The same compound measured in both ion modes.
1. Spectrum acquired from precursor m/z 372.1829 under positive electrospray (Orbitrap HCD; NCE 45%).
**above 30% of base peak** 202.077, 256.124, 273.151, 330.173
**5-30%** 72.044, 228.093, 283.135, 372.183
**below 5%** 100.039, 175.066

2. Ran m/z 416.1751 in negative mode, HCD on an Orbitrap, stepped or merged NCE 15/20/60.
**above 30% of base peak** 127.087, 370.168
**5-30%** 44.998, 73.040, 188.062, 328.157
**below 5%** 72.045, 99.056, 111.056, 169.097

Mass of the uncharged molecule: 371.1756 from 372.1829 as [M+H]+, 371.1769 from 416.1751 as [M+HCOO]-.
- Neutral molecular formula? C19H22FN5O2
- Which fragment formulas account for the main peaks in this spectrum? from the [M+HCOO]- precursor, 370.168 C19H21FN5O2-; 73.040 C2H5N2O-; 72.045 C3H6NO-
- Give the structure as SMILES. CC(=O)NCC(=O)NC1CCN(c2ccc(-c3cccc(F)c3)nn2)CC1
